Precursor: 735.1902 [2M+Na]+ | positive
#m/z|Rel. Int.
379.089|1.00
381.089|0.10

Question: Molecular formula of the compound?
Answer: C19H17FN2O2S
Question: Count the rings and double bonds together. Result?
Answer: 12
Question: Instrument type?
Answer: Bruker timsTOF Pro 2
Question: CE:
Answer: 20 eV
Question: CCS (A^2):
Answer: 256.9
